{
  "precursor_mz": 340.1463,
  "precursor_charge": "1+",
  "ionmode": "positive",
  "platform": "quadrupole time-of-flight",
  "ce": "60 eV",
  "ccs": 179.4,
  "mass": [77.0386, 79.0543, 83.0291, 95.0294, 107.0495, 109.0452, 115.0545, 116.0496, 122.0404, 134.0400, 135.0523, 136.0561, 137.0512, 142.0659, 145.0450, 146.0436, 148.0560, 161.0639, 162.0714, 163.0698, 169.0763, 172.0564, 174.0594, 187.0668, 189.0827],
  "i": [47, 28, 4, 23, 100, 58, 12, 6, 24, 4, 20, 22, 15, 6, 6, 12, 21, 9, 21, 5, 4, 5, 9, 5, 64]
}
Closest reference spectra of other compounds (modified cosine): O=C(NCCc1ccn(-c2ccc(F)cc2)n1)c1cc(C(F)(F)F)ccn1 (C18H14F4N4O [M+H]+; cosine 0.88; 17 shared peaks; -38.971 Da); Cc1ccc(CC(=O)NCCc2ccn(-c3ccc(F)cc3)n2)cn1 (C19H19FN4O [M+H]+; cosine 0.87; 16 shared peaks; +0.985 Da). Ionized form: [M+H]+. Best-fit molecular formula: C19H18FN3O2. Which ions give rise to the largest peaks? 189.0827 C11H10FN2+, 174.0594 C10H7FN2+, 116.0496 C8H6N+, 109.0452 C7H6F+, 107.0495 C7H7O+, 95.0294 C6H4F+, 79.0543 C6H7+, 77.0386 C6H5+. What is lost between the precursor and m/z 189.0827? C8H9NO2. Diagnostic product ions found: 109.0452 = fluorobenzyl; 77.0386 = phenyl. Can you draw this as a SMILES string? c1(CC(=O)NCCc2ccn(-c3ccc(F)cc3)n2)ccccc1O.
